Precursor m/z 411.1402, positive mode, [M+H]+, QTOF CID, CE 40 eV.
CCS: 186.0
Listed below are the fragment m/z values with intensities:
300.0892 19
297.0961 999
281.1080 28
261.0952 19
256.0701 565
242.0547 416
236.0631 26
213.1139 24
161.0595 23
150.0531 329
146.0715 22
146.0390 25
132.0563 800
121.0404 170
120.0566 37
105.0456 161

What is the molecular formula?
C17H17F3N6O3
Structure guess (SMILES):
COCc1noc(CN2CCC(c3nc(-c4ccncc4)no3)(C(F)(F)F)C2)n1
